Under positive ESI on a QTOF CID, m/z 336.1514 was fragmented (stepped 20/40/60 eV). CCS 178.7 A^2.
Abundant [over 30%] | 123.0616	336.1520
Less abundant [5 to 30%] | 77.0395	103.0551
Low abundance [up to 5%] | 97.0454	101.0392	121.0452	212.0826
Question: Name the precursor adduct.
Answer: [M+H]+
Question: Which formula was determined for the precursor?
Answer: C20H19FN3O+
Question: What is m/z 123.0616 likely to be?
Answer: C8H8F+
Question: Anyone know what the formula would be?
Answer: C20H18FN3O
Question: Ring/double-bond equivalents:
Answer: 13
Question: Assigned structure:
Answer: Cc1ccc(F)cc1CN1CC(C#N)C2(C1)C(=O)Nc1ccccc12
